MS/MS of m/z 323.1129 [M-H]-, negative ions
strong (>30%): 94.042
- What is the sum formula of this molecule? C15H15F3N4O
- Functional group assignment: amide; benzene ring; trifluoromethyl
- Give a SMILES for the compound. CC(NC(=O)C1(c2ccc(C(F)(F)F)cc2)CC1)c1nc[nH]n1
- Instrument: Bruker timsTOF Pro 2
- Which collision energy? 60 eV
- Collision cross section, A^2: 176.0
